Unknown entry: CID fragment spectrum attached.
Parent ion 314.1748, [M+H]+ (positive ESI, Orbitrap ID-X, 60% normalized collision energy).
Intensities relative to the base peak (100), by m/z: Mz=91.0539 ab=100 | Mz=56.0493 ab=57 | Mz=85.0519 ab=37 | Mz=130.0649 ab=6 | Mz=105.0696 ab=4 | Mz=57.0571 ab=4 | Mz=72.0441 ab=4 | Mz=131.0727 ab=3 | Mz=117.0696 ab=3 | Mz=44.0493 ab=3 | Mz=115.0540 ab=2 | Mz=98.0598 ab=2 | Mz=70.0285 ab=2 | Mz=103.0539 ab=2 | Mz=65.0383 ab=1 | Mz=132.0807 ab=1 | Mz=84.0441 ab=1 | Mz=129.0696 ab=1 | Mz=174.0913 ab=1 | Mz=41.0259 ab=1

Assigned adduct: [M+H]+. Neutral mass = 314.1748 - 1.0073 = 313.1675 Da.
5 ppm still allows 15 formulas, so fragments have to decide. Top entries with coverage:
C19H23NO3 -0.9 ppm, 100%
C13H24N5O2P +2.4 ppm, 100%
C12H23N7OS -3.1 ppm, 100%
Candidate C19H23NO3 preferred (-0.9 ppm, RDBE 9); candidates such as C13H24N5O2P achieve the same coverage only with more heteroatom kinds.
Observed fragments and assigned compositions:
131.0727 C9H9N+, loss of C10H15O3
130.0649 C9H8N+, loss of C10H16O3
105.0696 C8H9+, loss of C11H15NO3
91.0539 C7H7+, loss of C12H17NO3; benzyl/tropylium
85.0519 C4H7NO+, loss of C15H17O2
72.0441 C3H6NO+, loss of C16H18O2
57.0571 C3H7N+, loss of C16H17O3
56.0493 C3H6N+, loss of C16H18O3
Observed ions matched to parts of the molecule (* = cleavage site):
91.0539 *C(*)c1ccccc1
85.0519 *C1CNCCO1
72.0441 *CNCCO*
57.0571 *CCNC*
Which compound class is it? Benzenoids > Phenol ethers
Thus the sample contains Reboxetine (C19H23NO3), drawn as CCOc1ccccc1OC(c1ccccc1)C1CNCCO1.
